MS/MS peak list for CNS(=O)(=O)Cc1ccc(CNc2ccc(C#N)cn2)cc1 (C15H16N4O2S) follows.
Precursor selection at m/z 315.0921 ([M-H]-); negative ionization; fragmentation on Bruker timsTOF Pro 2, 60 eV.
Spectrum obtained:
[63.9635 = 481 "O2S-"; 64.9708 = 357 "HO2S-"; 91.0303 = 125 "C5H3N2-"; 93.9971 = 153 "CH4NO2S-"; 116.0252 = 1000 "C6H2N3-"; 118.0411 = 92 "C6H4N3-"; 220.0873 = 199 "C14H10N3-"]
Ion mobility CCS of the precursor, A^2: 177.9
